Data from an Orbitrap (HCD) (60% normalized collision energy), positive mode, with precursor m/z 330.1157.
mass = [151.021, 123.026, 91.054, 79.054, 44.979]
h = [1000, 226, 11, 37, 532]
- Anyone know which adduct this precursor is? [M+H]+
- Write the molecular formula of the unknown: C18H19NO3S
- Functional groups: amide, thioether, benzene ring
- Putative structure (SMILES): CCC1(C)Oc2ccc(NC(=O)c3ccccc3SC)cc2O1
- Name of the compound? N-(2-ethyl-2-methyl-1,3-benzodioxol-5-yl)-2-(methylsulfanyl)benzamide
